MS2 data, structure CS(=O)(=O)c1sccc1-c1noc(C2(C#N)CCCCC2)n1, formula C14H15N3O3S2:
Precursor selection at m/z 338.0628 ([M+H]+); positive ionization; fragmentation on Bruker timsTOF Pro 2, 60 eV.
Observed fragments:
m/e, Int., ion
77.039, 116, C6H5+
79.055, 565, C6H7+
81.070, 1000, C6H9+
83.991, 118, 
84.998, 431, 
93.058, 82, C6H7N+
112.009, 144, 
140.004, 163, 
Ion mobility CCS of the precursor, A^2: 173.7
